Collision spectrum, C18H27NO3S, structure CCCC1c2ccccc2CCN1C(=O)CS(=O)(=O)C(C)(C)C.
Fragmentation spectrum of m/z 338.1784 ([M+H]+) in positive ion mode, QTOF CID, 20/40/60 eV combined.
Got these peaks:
[117.071] 422 = C9H9+
[129.071] 128 = C10H9+
[132.082] 159 = C9H10N+
[159.118] 142 = C12H15+
[174.092] 104 = C11H12NO+
[176.144] 139 = C12H18N+
[218.156] 1000 = C14H20NO+
[282.117] 202 = C14H20NO3S+
CCS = 182.2
